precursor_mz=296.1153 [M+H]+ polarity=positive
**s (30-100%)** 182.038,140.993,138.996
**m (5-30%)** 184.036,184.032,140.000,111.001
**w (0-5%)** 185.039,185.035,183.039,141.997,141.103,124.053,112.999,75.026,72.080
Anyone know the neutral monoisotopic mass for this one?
295.1088
Determine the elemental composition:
C14H18ClN3O2
Structural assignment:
C(CNC(=O)NCC1CC1)NC(=O)c1ccc(Cl)cc1
Compound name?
4-chloro-N-(2-{[(cyclopropylmethyl)carbamoyl]amino}ethyl)benzamide
Which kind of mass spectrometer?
Bruker timsTOF Pro 2
Energy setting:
40 eV
CCS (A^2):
174.5
